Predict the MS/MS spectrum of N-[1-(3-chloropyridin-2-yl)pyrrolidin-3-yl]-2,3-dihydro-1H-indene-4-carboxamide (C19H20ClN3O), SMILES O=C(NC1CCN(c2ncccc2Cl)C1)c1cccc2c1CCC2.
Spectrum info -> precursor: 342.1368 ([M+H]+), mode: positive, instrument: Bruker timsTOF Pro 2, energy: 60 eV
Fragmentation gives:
MZ: 91.0548 111.9955 115.0547 117.0703 141.0220 145.0655 166.0302
norm. int.: 38 8 96 100 9 27 2
assignment: [C7H7+] [C5H3ClN+] [C9H7+] [C9H9+] [C6H6ClN2+] [C10H9O+] -
